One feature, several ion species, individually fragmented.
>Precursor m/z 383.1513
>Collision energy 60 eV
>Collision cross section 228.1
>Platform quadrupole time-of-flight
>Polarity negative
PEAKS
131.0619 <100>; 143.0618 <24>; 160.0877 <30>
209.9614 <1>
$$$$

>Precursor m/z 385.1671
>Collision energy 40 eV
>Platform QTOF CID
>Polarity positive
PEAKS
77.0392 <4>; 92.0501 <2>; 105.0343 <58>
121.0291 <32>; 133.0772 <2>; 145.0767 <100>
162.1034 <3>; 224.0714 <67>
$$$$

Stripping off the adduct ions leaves 384.1586 from 383.1513 as [M-H]-, 384.1598 from 385.1671 as [M+H]+.
{"formula": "C23H20N4O2", "fragments": "from the [M-H]- precursor, 160.0877 C9H10N3-, 143.0618 C9H7N2-, 131.0619 C8H7N2-", "smiles": "C(Cc1nc2ccccc2[nH]1)NC(=O)c1ccc(NC(=O)c2ccccc2)cc1", "name": "4-benzamido-N-[2-(1H-1,3-benzodiazol-2-yl)ethyl]benzamide"}
